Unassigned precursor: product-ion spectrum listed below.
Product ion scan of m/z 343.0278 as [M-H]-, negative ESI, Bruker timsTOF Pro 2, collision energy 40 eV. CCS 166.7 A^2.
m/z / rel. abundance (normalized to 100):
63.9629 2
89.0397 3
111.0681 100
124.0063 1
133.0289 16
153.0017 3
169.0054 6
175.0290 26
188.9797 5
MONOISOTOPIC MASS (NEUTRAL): 344.0346. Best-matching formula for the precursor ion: C12H12ClN4O4S-. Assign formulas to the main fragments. 175.0290 C4H7N4O2S-, 169.0054 C8H6ClO2-, 111.0681 C4H7N4-. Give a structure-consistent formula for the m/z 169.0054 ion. C8H6ClO2-. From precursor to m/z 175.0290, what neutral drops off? C8H5ClO2. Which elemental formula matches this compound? C12H13ClN4O4S. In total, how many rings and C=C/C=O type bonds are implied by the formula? 8. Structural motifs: carboxylic acid, aniline nitrogen, sulfonamide, benzene ring, aryl chloride. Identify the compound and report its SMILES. n1(C)nnc(NS(=O)(=O)c2cc(Cl)cc(C(=O)O)c2C)c1C.
